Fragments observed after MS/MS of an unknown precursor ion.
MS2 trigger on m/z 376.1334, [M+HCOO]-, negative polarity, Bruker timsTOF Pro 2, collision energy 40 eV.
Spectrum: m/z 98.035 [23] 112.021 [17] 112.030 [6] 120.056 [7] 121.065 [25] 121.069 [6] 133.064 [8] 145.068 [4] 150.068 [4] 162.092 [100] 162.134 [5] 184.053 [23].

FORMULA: C17H21N3O2S
GROUPS: urea; benzene ring; thiazole
SMILES: CCc1cnc(CNC(=O)NC2COc3c(C)cccc3C2)s1
